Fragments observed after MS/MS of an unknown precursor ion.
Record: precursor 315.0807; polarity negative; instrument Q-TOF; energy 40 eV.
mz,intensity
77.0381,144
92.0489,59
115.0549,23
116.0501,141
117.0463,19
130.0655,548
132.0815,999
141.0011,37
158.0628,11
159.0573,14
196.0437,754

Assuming [M-H]-, what neutral mass results? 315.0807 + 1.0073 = 316.0880 Da.
66 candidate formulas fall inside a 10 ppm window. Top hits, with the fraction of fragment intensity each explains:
C16H16N2O3S -0.6 ppm, 100%
C9H16N8OS2 -2.8 ppm, 100%
C13H14F2N2O5 +2.8 ppm, 100%
C11H11F3N6O2 -5.0 ppm, 100%
No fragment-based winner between C16H16N2O3S and C9H16N8OS2; C16H16N2O3S is assigned (-0.6 ppm, RDBE 10).
Proposed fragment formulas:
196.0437 C9H10NO2S-, loss of C7H5NO
141.0011 C6H5O2S-, loss of C10H10N2O
132.0815 C9H10N-, loss of C7H5NO3S
130.0655 C9H8N-, loss of C7H7NO3S
116.0501 C8H6N-, loss of C8H9NO3S
92.0489 C6H6N-, loss of C10H9NO3S
77.0381 C6H5-, loss of C10H10N2O3S
For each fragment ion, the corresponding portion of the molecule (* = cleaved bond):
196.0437 *N1CCS(=O)(=O)c2ccccc2C1
141.0011 *c1ccccc1S(*)(=O)=O
92.0489 *Nc1ccccc1
77.0381 *c1ccccc1
The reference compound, O=C(Nc1ccccc1)N1CCS(=O)(=O)c2ccccc2C1, has the formula C16H16N2O3S.
